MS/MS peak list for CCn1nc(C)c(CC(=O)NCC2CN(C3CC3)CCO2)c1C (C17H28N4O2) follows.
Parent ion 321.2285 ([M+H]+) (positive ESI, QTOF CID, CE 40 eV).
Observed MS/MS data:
ABUNDANT (30-100%): [137.1080 [C8H13N2+]]
LESS ABUNDANT (5-30%): [109.0766 [C6H9N2+], 128.1076 [C7H14NO+], 140.1076 [C8H14NO+], 165.1032 [C9H13N2O+]]
